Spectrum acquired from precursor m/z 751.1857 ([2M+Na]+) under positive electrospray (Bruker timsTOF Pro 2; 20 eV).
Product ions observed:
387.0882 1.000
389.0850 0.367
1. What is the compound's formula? C21H17ClN2O2
2. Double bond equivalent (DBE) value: 14
3. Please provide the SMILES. c1cccc(CN(C(=O)C2Cc3cc(Cl)ccc3O2)c2ccccn2)c1
